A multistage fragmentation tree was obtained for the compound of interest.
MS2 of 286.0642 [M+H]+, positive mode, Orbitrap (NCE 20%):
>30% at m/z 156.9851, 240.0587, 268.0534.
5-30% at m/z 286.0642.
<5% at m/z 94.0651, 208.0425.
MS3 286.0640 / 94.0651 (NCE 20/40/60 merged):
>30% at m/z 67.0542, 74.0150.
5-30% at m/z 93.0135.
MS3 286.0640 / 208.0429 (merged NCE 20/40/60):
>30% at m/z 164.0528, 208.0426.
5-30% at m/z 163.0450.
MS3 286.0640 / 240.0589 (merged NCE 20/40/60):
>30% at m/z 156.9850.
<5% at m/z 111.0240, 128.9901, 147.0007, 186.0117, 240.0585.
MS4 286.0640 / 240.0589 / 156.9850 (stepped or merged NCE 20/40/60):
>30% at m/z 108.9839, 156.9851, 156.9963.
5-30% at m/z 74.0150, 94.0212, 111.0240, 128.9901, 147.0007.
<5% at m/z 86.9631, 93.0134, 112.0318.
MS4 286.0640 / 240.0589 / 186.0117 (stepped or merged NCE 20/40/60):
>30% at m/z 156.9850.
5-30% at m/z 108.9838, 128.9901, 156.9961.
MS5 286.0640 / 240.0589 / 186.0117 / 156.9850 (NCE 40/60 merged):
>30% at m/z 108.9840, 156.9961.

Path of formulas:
C13H14ClFNO3+, minus C7H6ClFO3 gives C6H8N+
C13H14ClFNO3+, minus CH2O2 gives C12H12ClFNO+, minus C5H9N gives C7H3ClFO+
C13H14ClFNO3+, minus CH2O2 gives C12H12ClFNO+, minus C4H6 gives C8H6ClFNO+, minus CH3N gives C7H3ClFO+
What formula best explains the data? C13H13ClFNO3
Top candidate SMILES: O=C(O)C1CCCN(C(=O)c2cc(Cl)ccc2F)C1
